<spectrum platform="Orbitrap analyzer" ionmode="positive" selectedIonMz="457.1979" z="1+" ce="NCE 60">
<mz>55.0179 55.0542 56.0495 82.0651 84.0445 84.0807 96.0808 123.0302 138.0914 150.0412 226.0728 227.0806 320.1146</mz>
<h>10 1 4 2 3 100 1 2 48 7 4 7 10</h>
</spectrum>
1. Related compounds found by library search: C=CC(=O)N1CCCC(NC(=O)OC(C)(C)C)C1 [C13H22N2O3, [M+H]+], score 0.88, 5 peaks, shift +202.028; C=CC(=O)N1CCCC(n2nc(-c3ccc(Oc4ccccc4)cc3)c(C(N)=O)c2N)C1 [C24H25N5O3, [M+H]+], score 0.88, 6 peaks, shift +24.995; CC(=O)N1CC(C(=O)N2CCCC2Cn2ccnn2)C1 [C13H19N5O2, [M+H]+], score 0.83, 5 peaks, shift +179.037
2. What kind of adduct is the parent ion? [M+H]+
3. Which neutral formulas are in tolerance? C25H24N6O3 (-0.8 ppm), C19H25N10O2P (+1.5 ppm), C24H28N2O7 (+2.1 ppm), C16H30ClF5N4O3 (-4.5 ppm); 104 CHNOPSFCl formulas within 5 ppm
4. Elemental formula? C25H24N6O3
5. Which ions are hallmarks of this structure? 84.0807 = tetrahydropyridinium (piperidine type)
6. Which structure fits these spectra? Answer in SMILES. O=C(C=C)N1CCCC(n2c(=O)n(-c3ccc(Oc4ccccc4)cc3)c3c(N)ncnc32)C1
